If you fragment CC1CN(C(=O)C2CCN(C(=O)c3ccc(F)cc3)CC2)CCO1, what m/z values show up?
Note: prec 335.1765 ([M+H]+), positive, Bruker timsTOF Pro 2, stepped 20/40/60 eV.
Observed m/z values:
(75.0226, 4) = C6H3+; (95.0292, 36) = C6H4F+; (102.0913, 8) = C5H12NO+; (123.0244, 100) = C7H4FO+; (195.1493, 4) = C11H19N2O+; (206.0981, 10) = C12H13FNO+; (234.0920, 9) = C13H13FNO2+; (335.1771, 49) = C18H24FN2O3+
Collision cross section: 180.7
